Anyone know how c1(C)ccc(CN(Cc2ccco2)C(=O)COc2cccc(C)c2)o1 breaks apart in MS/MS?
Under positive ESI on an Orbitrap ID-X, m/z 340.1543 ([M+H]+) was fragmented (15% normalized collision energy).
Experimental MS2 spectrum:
m/z;INTENSITY %;Ion
81.033;12;C5H5O+
95.049;100;C6H7O+
178.086;14;C10H12NO2+
190.086;13;C11H12NO2+
246.113;26;C14H16NO3+
258.113;2;C15H16NO3+
